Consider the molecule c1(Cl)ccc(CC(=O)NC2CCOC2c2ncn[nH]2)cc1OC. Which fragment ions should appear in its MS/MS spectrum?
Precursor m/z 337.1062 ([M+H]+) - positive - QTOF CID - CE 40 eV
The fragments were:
strong (above 30% of base peak): 125.0828 137.0827 155.0266 155.0937
medium (5-30%): 84.0562 86.0605 110.0719 120.0563 125.0160 138.0721
weak (below 5%): 82.0404 96.0197 96.0564 100.0511 108.0563 127.0614
